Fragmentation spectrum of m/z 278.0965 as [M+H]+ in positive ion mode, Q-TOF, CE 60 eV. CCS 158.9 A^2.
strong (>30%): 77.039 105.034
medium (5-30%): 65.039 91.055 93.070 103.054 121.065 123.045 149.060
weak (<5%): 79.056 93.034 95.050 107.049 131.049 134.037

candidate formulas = C21H11N (+0.3 ppm), C13H15N3O2S (+2.6 ppm), C8H15F4N3OS (+7.3 ppm); 31 CHNOPSFCl formulas within 10 ppm
formula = C13H15N3O2S
fragments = 105.034 C7H5O+, 91.055 C7H7+, 77.039 C6H5+
smiles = CCc1nsc(NCc2cccc3c2OCCO3)n1
name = N-[(2,3-dihydro-1,4-benzodioxin-5-yl)methyl]-3-ethyl-1,2,4-thiadiazol-5-amine
